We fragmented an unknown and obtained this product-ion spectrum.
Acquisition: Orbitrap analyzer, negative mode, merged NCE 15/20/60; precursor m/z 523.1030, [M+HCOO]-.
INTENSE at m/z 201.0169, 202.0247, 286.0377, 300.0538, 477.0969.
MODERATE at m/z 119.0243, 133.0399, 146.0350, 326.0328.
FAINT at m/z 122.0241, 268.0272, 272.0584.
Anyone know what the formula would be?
C24H19ClN4O5
What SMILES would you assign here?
O=C(Cn1c(=O)n(Cc2ccc(Cl)cc2)c(=O)c2ncccc21)Nc1ccc2c(c1)OCCO2
